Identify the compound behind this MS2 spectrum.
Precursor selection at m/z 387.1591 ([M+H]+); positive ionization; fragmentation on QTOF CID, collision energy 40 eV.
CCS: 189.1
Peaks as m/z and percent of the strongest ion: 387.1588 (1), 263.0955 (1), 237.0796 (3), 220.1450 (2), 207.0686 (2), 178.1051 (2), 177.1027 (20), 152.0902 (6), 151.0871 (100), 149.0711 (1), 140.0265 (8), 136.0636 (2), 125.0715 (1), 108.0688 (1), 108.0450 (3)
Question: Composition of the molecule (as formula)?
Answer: C20H23ClN4O2
Question: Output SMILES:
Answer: COc1ccnc(N2CCN(C3CCN(c4ccccc4Cl)C3=O)CC2)c1
